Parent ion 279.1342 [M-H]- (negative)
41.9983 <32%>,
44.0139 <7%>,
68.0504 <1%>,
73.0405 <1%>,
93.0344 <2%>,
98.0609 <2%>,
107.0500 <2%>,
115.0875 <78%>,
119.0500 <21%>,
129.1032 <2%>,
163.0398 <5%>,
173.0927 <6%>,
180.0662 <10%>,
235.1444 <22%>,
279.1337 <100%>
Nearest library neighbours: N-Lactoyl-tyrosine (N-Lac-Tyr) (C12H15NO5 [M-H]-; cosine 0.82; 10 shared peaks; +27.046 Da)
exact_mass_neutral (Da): 280.1423
Molecular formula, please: C14H20N2O4
Which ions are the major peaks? 235.1444 C13H19N2O2-, 180.0662 C9H10NO3-, 119.0500 C8H7O-, 115.0875 C5H11N2O-, 41.9983 CNO-
Loss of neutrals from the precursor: CO2 (carbon dioxide) to 235.1444
Which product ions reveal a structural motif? 41.9983 = cyanate
Which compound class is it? Amino acids, peptides, and analogues
What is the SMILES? CC(C)C(N)C(=O)NC(Cc1ccc(O)cc1)C(=O)O
Substance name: Val-Tyr
Instrument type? Orbitrap ID-X, MSn scans merged into one pseudo-MS2
CE: stepped or merged NCE 20/30/40/60
